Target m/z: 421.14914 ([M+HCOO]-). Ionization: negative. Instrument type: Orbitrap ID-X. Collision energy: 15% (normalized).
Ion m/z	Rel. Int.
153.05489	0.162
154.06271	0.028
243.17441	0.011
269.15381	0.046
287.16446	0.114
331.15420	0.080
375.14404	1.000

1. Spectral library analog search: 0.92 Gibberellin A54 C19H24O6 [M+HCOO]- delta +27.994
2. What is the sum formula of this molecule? C20H24O7
3. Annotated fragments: 375.14404 C20H23O7-, 287.16446 C18H23O3-, 153.05489 C8H9O3-
4. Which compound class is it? Prenol lipids
5. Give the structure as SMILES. C1CC(C(=O)O)=CCC23CCC(C(C)(C=CC=C(C)C(=O)O)OC2=O)C13O
6. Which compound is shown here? Demethoxydeacetoxypseudolaric acid b
